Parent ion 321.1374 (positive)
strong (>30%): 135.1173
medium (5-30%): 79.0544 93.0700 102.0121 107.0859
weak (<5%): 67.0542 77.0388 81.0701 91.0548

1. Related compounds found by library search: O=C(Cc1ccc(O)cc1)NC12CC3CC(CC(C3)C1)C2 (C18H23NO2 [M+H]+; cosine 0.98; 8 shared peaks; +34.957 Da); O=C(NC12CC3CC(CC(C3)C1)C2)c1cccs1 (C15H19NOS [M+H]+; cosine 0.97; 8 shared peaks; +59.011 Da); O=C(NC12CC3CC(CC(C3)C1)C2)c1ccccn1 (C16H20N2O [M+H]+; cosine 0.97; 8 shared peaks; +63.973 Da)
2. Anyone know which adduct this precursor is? [M+H]+
3. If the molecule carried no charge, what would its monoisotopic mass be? 320.1307
4. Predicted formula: C15H20N4O2S
5. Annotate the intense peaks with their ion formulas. 135.1173 C10H15+, 107.0859 C8H11+, 93.0700 C7H9+
6. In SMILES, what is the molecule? O=C(CNC(=O)C12CC3CC(CC(C3)C1)C2)Nc1nncs1
7. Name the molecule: 2-[(adamantan-1-yl)formamido]-N-(1,3,4-thiadiazol-2-yl)acetamide
8. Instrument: Bruker timsTOF Pro 2
9. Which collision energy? 60 eV
10. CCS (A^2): 177.5
